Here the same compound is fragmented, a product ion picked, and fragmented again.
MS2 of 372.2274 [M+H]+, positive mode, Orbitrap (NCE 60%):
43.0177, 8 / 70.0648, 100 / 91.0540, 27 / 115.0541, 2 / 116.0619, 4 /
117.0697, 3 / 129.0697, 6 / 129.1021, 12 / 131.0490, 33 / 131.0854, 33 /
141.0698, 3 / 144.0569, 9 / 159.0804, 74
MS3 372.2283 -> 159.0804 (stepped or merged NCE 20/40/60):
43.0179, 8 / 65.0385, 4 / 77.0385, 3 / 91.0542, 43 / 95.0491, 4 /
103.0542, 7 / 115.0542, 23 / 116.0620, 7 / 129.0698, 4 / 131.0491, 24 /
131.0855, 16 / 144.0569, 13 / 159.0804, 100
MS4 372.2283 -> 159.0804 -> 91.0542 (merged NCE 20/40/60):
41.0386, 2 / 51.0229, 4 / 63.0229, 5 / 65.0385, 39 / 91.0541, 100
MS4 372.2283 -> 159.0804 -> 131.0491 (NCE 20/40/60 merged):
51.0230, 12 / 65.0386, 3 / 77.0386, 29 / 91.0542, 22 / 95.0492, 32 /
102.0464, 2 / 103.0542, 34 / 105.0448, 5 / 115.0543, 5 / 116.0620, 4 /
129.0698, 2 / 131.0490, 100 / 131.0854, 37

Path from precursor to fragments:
C21H30N3O3+ -(C10H19N3O2)-> C11H11O+ -(C4H4O)-> C7H7+
C21H30N3O3+ -(C10H19N3O2)-> C11H11O+ -(C2H4)-> C9H7O+
{"formula": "C21H29N3O3", "smiles": "CCc1oc2ccccc2c1CN(C)C(=O)C1CCCN1C(=O)NC(C)C"}
